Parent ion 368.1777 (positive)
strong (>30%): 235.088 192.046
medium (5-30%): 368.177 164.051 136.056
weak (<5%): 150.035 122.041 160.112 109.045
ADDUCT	[M+H]+
FORMULA	C21H22FN3O2
SMILES	CC1Cc2ccccc2N1CCNC(=O)c1cc2c(cc1F)NC(=O)CC2
INSTRUMENT	Bruker timsTOF Pro 2
COLLISION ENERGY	stepped 20/40/60 eV
CCS	192.7
